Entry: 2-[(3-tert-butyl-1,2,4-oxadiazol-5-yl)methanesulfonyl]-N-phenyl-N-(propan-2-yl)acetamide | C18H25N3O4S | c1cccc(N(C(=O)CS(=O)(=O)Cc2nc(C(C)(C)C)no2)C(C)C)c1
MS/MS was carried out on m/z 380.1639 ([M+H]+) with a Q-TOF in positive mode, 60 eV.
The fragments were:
m/z (Th)|Int.|label
77.0390|29|C6H5+
79.0548|12|C6H7+
93.0585|24|C6H7N+
94.0657|100|C6H8N+
106.0659|92|C7H8N+
117.0579|27|C8H7N+
120.0450|21|C7H6NO+
134.0611|31|C8H8NO+
